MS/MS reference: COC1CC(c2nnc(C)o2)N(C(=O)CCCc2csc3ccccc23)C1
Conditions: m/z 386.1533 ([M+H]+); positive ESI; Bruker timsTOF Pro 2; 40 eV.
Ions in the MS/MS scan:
tall (>30%): 68.051 / 100.076 / 147.027 / 175.058 / 203.053. medium (5-30%): 85.041 / 161.043 / 185.043.
